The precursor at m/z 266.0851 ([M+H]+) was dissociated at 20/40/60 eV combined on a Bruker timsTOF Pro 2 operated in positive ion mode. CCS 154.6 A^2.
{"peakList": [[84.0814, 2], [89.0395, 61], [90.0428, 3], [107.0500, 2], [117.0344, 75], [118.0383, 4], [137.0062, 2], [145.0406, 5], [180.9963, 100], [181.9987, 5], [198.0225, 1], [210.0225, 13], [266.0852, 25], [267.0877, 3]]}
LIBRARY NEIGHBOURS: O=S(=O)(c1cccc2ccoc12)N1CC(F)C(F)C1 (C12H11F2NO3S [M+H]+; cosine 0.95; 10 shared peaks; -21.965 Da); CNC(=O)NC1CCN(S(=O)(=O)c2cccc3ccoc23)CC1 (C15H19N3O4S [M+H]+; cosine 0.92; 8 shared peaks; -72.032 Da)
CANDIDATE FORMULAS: C7H14F3NO6 (+1.9 ppm), C13H15NO3S (+2.1 ppm), C11H17F2NS2 (+2.9 ppm), C8H16ClN5OS (+5.3 ppm), C5H14ClF2N5O3 (+9.4 ppm); 20 CHNOPSFCl formulas within 10 ppm
FORMULA: C13H15NO3S
FRAGMENTS: 180.9963 C8H5O3S+; 117.0344 C8H5O+; 89.0395 C7H5+
GROUPS: sulfonamide, benzene ring, furan
NAME: 1-(1-benzofuran-7-sulfonyl)-3-ethylazetidine
SMILES: CCC1CN(S(=O)(=O)c2cccc3ccoc23)C1
